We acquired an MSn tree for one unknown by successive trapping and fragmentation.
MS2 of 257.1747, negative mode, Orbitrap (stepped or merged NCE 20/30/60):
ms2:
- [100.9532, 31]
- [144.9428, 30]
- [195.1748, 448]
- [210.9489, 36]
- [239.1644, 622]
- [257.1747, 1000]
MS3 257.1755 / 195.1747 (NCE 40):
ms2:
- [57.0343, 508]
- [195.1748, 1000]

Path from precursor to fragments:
C14H25O4-, minus CH2O3 gives C13H23O-
Question: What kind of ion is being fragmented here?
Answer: [M-H]-
Question: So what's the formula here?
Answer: C14H26O4
Question: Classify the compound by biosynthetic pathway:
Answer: Fatty acids > Fatty Acids and Conjugates > Dicarboxylic acids
Question: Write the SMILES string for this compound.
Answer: C(CCCCCCCC(=O)O)CCCCC(=O)O
Question: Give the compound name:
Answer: Tetradecanedioic acid
